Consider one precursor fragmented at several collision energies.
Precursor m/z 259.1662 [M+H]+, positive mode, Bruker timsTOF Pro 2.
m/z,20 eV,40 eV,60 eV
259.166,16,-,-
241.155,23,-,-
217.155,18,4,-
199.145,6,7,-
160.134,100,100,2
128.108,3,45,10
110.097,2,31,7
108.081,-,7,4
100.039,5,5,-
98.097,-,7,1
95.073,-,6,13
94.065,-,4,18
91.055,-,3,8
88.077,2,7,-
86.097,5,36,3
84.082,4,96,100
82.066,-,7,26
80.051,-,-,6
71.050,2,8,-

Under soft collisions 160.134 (C8H18NO2+) leads; under hard collisions 84.082 (C5H10N+) leads.
{"fragments": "241.155 C12H21N2O3+, 217.155 C10H21N2O3+, 160.134 C8H18NO2+, 128.108 C7H14NO+, 110.097 C7H12N+, 95.073 C6H9N+, 94.065 C6H8N+, 86.097 C5H12N+", "formula": "C12H22N2O4", "smiles": "C(C)(=O)NCC(=O)N1CC(COC)OC(C)(C)C1"}
